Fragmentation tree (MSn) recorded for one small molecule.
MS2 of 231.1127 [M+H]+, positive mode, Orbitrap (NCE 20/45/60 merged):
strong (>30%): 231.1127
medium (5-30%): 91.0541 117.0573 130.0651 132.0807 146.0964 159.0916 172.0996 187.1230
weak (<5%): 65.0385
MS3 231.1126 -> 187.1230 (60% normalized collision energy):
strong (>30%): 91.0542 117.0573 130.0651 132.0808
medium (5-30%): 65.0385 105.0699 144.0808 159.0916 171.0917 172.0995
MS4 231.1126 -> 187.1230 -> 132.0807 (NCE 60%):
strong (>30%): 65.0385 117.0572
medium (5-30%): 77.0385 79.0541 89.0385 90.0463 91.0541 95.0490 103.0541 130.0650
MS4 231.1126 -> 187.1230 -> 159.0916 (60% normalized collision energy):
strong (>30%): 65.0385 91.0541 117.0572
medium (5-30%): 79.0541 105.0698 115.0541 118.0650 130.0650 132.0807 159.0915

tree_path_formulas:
C13H15N2O2+ -(CO2)-> C12H15N2+ -(C3H5N)-> C9H10N+
C13H15N2O2+ -(CO2)-> C12H15N2+ -(C2H4)-> C10H11N2+
Q: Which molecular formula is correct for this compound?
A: C13H14N2O2
Q: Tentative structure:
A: CCc1c(C(=O)O)cnn1-c1cccc(C)c1
